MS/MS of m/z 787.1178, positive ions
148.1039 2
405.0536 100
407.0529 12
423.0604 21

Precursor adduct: [2M+Na]+
MolecularFormula: C18H17Cl2FN2O2
Give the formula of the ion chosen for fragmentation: C36H34Cl4F2N4NaO4+
Which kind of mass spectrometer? Bruker timsTOF Pro 2
Which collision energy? 40 eV
CCS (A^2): 284.1
